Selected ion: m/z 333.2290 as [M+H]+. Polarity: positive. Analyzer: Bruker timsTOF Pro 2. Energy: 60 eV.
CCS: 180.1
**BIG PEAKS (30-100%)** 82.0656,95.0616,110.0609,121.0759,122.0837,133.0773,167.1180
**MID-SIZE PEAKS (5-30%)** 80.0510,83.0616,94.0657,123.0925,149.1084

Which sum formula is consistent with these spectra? C18H28N4O2. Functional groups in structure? secondary amine; pyrazole. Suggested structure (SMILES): C1CCC(CNCc2c(CC)noc2CC)C(c2ccnn2C)O1.
